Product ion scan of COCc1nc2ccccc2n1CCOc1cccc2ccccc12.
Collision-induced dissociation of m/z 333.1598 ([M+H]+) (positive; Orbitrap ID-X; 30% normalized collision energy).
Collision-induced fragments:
tall (> 30 %):
175.087 [C10H11N2O+], 301.134 [C20H17N2O+]
medium (5–30 %):
91.054, 157.076 [C10H9N2+], 169.065 [C12H9O+], 221.108, 222.115, 333.160 [C21H21N2O2+]
short (≤ 5 %):
131.061 [C8H7N2+], 141.070 [C11H9+], 145.076 [C9H9N2+], 158.083 [C10H10N2+], 171.080 [C12H11O+]
